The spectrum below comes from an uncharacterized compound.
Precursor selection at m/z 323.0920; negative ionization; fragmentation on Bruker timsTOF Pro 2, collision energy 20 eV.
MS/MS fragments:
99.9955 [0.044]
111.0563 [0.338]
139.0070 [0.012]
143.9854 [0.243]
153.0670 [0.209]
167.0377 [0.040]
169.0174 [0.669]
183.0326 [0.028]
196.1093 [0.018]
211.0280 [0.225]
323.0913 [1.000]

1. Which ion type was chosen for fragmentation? [M-H]-
2. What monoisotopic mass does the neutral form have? 324.0989
3. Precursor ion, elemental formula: C14H16ClN4O3-
4. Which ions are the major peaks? 211.0280 C9H8ClN2O2-, 169.0174 C7H6ClN2O-, 153.0670 C7H9N2O2-, 111.0563 C5H7N2O-, 99.9955 C4H3ClN-
5. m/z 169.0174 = C7H6ClN2O-
6. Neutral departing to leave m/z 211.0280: C5H8N2O
7. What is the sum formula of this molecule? C14H17ClN4O3
8. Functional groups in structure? amide; morpholine; aryl chloride
9. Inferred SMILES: CC(C)c1nnc(C2CN(C(=O)c3cc(Cl)c[nH]3)CCO2)o1
10. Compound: 4-(4-chloro-1H-pyrrole-2-carbonyl)-2-[5-(propan-2-yl)-1,3,4-oxadiazol-2-yl]morpholine
